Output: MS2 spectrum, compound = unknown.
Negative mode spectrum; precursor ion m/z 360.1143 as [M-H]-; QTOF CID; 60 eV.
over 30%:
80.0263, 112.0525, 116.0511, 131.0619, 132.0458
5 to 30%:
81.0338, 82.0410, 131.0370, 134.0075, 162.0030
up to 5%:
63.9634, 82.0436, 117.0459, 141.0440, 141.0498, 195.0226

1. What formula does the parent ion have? C16H18N5O3S-
2. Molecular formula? C16H19N5O3S
3. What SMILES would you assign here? COCc1nc2n(n1)CCCC2NS(=O)(=O)c1ccc(C#N)cc1C
